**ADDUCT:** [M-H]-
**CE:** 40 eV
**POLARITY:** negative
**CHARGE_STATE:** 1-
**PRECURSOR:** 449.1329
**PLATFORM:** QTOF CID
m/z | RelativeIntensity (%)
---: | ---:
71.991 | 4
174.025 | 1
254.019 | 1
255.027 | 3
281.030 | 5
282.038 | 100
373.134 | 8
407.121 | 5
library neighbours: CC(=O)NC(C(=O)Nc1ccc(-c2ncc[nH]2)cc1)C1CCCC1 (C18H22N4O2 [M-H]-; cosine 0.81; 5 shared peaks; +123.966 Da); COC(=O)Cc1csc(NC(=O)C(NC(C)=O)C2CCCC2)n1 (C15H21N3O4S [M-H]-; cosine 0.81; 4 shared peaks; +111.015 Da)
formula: C20H26N4O4S2
fragments: 407.121 C18H23N4O3S2-
smiles: CC(=O)NC1(C(=O)Nc2nc(-c3ccc(S(=O)(=O)N(C)C)cc3)cs2)CCCCC1
